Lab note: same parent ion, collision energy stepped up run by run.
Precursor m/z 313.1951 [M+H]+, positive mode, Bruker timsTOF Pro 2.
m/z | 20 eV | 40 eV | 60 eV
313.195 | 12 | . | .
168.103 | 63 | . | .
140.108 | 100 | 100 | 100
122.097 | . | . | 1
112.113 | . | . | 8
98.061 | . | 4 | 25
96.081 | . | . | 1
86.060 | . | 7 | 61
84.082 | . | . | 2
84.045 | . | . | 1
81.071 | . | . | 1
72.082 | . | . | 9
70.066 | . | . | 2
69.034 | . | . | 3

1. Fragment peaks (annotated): 168.103 C9H14NO2+, 140.108 C8H14NO+, 98.061 C5H8NO+, 86.060 C4H8NO+
2. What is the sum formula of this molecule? C16H28N2O2S
3. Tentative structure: CSC1CCCC(NC(=O)C(C(C)C)N2CCCC2=O)C1
